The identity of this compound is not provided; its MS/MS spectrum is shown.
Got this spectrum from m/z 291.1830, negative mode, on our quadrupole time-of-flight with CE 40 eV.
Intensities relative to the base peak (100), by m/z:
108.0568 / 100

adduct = [M-H]-
neutral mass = 292.1899
fragments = 108.0568 C5H6N3-
formula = C15H24N4O2
rdbe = 6
groups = urea
smiles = Cc1nnccc1NC(=O)NCCC1CCC(C)(C)CO1
